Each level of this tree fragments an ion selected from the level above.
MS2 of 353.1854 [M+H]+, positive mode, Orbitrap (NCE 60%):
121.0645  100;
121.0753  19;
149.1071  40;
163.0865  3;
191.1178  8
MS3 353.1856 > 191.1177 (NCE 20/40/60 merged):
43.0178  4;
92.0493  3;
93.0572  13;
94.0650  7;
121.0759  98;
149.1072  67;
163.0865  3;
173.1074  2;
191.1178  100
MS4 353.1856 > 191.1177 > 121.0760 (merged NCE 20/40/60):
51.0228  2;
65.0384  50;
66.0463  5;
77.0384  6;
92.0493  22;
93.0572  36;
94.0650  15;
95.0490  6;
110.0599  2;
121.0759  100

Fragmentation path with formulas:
C21H25N2O3+ -(C10H10O2)-> C11H15N2O+ -(C4H6O)-> C7H9N2+
1. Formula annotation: C21H24N2O3
2. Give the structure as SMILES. COc1ccc(CCC(=O)Nc2ccc3c(c2)N(C(C)=O)CCC3)cc1
